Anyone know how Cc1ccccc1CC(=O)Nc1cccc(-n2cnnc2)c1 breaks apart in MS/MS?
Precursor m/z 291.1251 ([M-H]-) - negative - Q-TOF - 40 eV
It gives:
# major, > 30 %
159.067 [C8H7N4-] 158.036 132.056 105.071 [C8H9-]
# minor, ≤ 5 %
185.046 [C9H5N4O-] 131.051 [C9H7O-] 68.025 [C2H2N3-]
CCS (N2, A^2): 175.2
